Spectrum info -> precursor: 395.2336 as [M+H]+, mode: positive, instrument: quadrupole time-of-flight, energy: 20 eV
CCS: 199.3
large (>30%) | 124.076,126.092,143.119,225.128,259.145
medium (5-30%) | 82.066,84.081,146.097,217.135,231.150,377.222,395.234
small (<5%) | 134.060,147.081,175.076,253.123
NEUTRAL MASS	394.2256
PRECURSOR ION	C24H31N2O3+
FRAGMENTS	143.119 C7H15N2O+, 126.092 C7H12NO+, 124.076 C7H10NO+
DIAGNOSTIC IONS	84.081 = tetrahydropyridinium (piperidine type)
FORMULA	C24H30N2O3
RDBE	11
GROUPS	amide; benzene ring; piperidine
SMILES	CC(=O)N1CCC(NC(=O)C(Oc2cccc(C(C)C)c2)c2ccccc2)CC1
NAME	N-(1-acetylpiperidin-4-yl)-2-phenyl-2-[3-(propan-2-yl)phenoxy]acetamide
